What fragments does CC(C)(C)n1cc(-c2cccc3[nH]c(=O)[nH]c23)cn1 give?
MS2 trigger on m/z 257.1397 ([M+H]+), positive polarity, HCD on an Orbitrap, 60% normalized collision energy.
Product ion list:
large: m/z 147.0552, 57.0699, 146.0713
medium: m/z 201.0770, 174.0662, 131.0604, 156.0556, 173.0823, 132.0682, 119.0604, 184.0506, 144.0556, 105.0447, 129.0447, 130.0652, 103.0542
small: m/z 145.0761, 104.0494, 159.0792
